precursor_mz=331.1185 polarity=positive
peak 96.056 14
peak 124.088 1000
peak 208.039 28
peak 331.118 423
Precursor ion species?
[M+H]+
Candidate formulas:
C16H18ClF3N2 (+0.5 ppm), C14H15ClN8 (+1.2 ppm), C14H14F4N4O (+2.6 ppm); 67 CHNOPSFCl formulas within 10 ppm
Proposed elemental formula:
C14H14F4N4O
Q: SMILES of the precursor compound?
C(F)(F)(F)c1ccc(F)c(C(=O)NC(CC)c2nc(C)n[nH]2)c1
Which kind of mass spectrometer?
Bruker timsTOF Pro 2
Energy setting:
20 eV
Collision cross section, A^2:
175.4
